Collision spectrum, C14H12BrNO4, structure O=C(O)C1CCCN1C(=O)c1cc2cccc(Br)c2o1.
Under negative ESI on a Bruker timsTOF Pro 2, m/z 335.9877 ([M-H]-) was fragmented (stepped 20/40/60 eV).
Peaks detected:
strong (>30%): 78.9190 [Br-] 212.0716 [C13H10NO2-] 291.9977 [C13H11BrNO2-] 335.9865 [C14H11BrNO4-]
medium (5-30%): 194.9443 [C8H4BrO-]
weak (<5%): 116.0270 [C8H4O-] 116.0508 [C8H6N-] 222.9394 [C9H4BrO2-] 234.9764
CCS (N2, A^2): 172.6
